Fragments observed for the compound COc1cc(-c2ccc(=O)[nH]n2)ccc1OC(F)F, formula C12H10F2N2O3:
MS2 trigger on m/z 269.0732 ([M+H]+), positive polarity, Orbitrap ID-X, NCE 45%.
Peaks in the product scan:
[143.0603, 8.1] "C9H7N2+"; [160.0631, 14.1] "C9H8N2O+"; [171.0554, 26.7] "C10H7N2O+"; [173.0710, 14.8] "C10H9N2O+"; [186.0425, 21.5] "C10H6N2O2+"; [187.0504, 10.1] "C10H7N2O2+"; [188.0581, 100.0] "C10H8N2O2+"; [201.0661, 19.3] "C11H9N2O2+"; [203.0453, 22.8] "C10H7N2O3+"; [204.0533, 20.6] "C10H8N2O3+"; [206.0489, 10.0] "C10H7FN2O2+"; [207.0568, 6.3] "C10H8FN2O2+"; [217.0612, 12.9] "C11H9N2O3+"; [219.0768, 35.9] "C11H11N2O3+"; [234.0440, 6.9] "C11H7FN2O3+"; [269.0740, 53.1] "C12H11F2N2O3+"
